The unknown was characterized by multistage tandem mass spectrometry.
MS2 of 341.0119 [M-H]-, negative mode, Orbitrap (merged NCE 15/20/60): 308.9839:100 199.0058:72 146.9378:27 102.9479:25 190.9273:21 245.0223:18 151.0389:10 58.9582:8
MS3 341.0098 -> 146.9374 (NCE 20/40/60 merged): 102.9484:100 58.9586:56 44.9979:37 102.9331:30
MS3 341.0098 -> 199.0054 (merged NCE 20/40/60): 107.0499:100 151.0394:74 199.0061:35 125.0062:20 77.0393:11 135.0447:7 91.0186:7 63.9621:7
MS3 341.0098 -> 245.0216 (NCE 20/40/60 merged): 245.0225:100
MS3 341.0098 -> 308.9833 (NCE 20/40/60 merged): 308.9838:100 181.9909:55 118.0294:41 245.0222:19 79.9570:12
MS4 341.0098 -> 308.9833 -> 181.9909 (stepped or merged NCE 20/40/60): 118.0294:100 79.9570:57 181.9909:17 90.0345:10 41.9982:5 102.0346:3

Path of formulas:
C12H10ClN4O4S- -(CH4O)-> C11H6ClN4O3S- -(C4H2ClN3)-> C7H4NO3S-
1. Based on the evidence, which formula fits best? C12H11ClN4O4S
2. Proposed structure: COC(=O)c1ccccc1S(=O)(=O)NNc1ccc(Cl)nn1
